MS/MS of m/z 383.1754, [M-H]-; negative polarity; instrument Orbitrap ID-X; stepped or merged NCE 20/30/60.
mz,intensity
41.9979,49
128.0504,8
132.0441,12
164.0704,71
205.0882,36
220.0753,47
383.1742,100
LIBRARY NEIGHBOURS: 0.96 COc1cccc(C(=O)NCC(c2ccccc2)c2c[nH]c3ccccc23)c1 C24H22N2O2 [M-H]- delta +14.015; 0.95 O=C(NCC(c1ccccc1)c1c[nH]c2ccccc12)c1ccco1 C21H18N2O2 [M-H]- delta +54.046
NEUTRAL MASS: 384.1838
FORMULA: C25H24N2O2
DIAGNOSTIC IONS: 41.9979 = cyanate
SMILES: CCOc1ccc(C(=O)NCC(c2ccccc2)c2c[nH]c3ccccc23)cc1
